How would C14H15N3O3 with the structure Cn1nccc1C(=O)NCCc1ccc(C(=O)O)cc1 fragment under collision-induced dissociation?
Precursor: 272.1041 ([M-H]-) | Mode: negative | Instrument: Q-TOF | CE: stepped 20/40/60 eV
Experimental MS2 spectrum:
strong (>30%): 81.046 228.115 272.105
medium (5-30%): 135.046
weak (<5%): 91.055
